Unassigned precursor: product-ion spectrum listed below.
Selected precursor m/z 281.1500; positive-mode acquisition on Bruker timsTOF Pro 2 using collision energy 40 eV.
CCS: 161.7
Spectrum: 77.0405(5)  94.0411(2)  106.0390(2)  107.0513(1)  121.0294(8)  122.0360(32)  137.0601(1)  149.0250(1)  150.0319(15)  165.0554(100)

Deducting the [M+H]+ adduct from the precursor gives 281.1500 - 1.0073 = 280.1427 Da.
Neutral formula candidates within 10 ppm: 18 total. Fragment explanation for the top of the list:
C14H20N2O4 +1.5 ppm, 90%
C11H21FN2O5 -2.6 ppm, 79%
C9H21ClN6O2 +4.5 ppm, 91%
C8H21N6O3P +5.2 ppm, 90%
C12H17FN6O -7.4 ppm, 85%
Fragment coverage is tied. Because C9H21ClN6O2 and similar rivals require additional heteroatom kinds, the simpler C14H20N2O4 is chosen (+1.5 ppm; RDBE 6).
Annotated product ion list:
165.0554 C9H9O3+, loss of C5H12N2O
122.0360 C7H6O2+, loss of C7H15N2O2
121.0294 C7H5O2+, loss of C7H16N2O2
77.0405 C6H5+, loss of C8H16N2O4; phenyl
Structural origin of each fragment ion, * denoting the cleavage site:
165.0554 *C(=O)c1cccc(OC)c1OC
Spectrum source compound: COc1cccc(C(=O)N2CCOC(CN)C2)c1OC, C14H20N2O4.
